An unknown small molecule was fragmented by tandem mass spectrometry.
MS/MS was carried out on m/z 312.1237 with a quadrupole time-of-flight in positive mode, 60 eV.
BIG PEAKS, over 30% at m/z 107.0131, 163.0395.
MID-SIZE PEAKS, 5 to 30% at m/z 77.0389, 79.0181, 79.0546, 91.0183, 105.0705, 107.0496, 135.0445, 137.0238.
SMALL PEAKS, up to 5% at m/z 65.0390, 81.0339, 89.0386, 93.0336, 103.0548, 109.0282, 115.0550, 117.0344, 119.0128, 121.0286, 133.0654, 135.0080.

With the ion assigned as [M+H]+, the free molecule has mass 312.1237 - 1.0073 = 311.1164.
Tolerance 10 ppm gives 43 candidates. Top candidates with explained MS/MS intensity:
C11H17N7O2S -0.1 ppm, 100%
C15H18FNO5 -1.5 ppm, 100%
C18H17NO4 +2.1 ppm, 100%
C13H18ClN5O2 +4.9 ppm, 100%
C12H18N5O3P +5.5 ppm, 100%
Fragment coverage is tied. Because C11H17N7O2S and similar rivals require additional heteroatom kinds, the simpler C18H17NO4 is chosen (+2.1 ppm; RDBE 11).
Annotated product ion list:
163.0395 C9H7O3+, loss of C9H11NO
137.0238 C7H5O3+, loss of C11H13NO
135.0445 C8H7O2+, loss of C10H11NO2
107.0496 C7H7O+, loss of C11H11NO3
107.0131 C6H3O2+, loss of C12H15NO2
105.0705 C8H9+, loss of C10H9NO4
79.0546 C6H7+, loss of C12H11NO4
79.0181 C5H3O+, loss of C13H15NO3
77.0389 C6H5+, loss of C12H13NO4; phenyl
The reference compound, O=C(NCC1Cc2ccccc2O1)c1cccc2c1OCCO2, has the formula C18H17NO4.
